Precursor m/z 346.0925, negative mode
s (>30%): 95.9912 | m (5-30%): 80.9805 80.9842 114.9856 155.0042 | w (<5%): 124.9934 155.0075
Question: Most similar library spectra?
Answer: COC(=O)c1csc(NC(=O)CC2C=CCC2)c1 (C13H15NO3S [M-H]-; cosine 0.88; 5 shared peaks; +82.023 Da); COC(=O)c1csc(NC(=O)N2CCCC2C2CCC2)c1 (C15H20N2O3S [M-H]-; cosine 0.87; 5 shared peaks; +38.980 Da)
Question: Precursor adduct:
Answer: [M-H]-
Question: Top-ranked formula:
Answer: C18H18FNO3S
Question: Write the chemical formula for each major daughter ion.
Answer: 155.0042 C6H5NO2S-, 95.9912 C4H2NS-, 80.9805 C4HS-
Question: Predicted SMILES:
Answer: COC(=O)c1csc(NC(=O)C2(c3ccc(F)cc3)CCCC2)c1
Question: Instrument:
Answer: Bruker timsTOF Pro 2
Question: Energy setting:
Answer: 60 eV
Question: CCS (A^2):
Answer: 185.5
